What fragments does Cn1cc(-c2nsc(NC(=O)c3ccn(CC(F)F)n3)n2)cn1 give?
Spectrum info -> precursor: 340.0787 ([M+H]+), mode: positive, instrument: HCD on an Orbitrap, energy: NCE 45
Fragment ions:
- + below 5%: 233.0306 / 183.0337 / 108.0555
- ++ 5-30%: 190.0246 / 181.0242 / 165.0293 / 163.0136 / 159.0364
- +++ above 30% of base peak: 177.0471
